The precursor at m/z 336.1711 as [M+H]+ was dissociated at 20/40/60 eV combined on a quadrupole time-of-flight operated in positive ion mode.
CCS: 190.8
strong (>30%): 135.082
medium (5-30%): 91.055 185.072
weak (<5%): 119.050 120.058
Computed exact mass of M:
335.1634
Precursor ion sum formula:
C20H22N3O2+
Which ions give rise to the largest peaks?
185.072 C11H9N2O+, 135.082 C9H11O+, 91.055 C7H7+
What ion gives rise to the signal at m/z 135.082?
C9H11O+
Interpret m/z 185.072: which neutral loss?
C9H13NO
Is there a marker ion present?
91.055 = benzyl/tropylium
What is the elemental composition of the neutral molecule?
C20H21N3O2
Rings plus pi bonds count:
12
Groups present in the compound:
amide, methoxy, benzene ring, pyrazole
Which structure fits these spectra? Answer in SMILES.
COc1ccc(CNC(=O)c2ccc(-n3cc(C)cn3)cc2)cc1C
